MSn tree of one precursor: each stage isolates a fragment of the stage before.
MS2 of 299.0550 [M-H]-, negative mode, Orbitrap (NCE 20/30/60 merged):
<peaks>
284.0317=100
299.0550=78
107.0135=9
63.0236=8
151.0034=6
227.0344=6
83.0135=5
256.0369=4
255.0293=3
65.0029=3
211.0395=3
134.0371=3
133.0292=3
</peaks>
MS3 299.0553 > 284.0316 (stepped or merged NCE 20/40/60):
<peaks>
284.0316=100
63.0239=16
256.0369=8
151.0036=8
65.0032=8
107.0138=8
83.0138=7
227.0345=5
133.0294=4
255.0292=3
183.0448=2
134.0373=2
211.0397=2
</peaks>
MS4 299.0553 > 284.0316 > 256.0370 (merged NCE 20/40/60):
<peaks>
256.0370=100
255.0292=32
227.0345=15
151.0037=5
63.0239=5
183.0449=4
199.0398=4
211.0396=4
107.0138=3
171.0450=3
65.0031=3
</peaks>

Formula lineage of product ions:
C16H11O6- -(CH3)-> C15H8O6- -(CO)-> C14H8O5-
Question: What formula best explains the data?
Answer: C16H12O6
Question: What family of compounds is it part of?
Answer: Phenylpropanoids and polyketides > Flavonoids > O-methylated flavonoids
Question: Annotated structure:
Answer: COc1ccc(-c2cc(=O)c3c(O)cc(O)cc3o2)cc1O
Question: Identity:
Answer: Diosmetin
Question: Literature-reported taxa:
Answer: Salvia nutans, Salvia candidissima, among others
